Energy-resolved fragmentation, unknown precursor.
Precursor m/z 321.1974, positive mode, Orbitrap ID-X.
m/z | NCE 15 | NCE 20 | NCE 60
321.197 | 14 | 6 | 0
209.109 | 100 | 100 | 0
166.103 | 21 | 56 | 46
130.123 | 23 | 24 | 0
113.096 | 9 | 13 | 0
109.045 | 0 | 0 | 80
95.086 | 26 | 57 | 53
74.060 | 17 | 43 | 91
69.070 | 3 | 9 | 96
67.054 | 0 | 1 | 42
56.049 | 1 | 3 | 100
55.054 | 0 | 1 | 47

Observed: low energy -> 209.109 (C11H14FN2O+) base peak; high energy -> 56.049 (C3H6N+) base peak.
Adduct	[M+H]+
Fragments	209.109 C11H14FN2O+; 166.103 C10H13FN+; 130.123 C7H16NO+; 113.096 C7H13O+; 109.045 C7H6F+; 95.086 C7H11+; 74.060 C3H8NO+; 69.070 C5H9+
Formula	C18H25FN2O2
Smiles	CC1(C)CC(NC(=O)NCC2(c3ccc(F)cc3)CC2)CCO1
